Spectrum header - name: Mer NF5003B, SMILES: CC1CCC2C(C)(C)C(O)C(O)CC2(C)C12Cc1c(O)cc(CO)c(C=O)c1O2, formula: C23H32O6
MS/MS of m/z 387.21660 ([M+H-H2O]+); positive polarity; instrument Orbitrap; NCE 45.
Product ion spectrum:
119.08535	26	C9H11+
133.10104	23	C10H13+
135.04382	22	C8H7O2+
145.10112	83	C11H13+
163.03886	999	C9H7O3+
187.14827	221	C14H19+
189.16380	32	C14H21+
387.21768	22	C23H31O5+
